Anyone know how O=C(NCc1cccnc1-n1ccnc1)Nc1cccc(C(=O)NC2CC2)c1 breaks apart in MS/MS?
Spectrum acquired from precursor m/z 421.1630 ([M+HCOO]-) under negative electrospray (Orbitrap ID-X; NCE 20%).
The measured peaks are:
41.998 = 76;
67.030 = 165;
173.083 = 21;
175.088 = 355;
199.062 = 1000;
307.120 = 349;
375.158 = 247
